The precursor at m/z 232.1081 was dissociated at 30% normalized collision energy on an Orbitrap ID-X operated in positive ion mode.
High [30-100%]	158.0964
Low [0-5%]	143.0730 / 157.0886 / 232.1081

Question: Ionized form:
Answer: [M+H]+
Question: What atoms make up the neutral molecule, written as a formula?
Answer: C12H13N3O2
Question: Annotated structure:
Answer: Cc1ccc(-n2nnc(CC(=O)O)c2C)cc1
